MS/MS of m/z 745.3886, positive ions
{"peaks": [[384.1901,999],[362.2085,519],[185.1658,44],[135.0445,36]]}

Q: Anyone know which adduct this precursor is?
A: [2M+Na]+
Q: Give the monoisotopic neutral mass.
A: 361.2002
Q: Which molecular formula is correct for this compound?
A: C19H27N3O4
Q: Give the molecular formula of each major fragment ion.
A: 384.1901 C19H27N3NaO4+; 185.1658 C10H21N2O+; 135.0445 C8H7O2+
Q: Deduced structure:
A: O=C(CC1CCCCC1)NCCNC(=O)NCc1ccc2c(c1)OCO2
Q: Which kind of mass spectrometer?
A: Bruker timsTOF Pro 2
Q: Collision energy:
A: 20 eV
Q: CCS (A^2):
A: 272.3
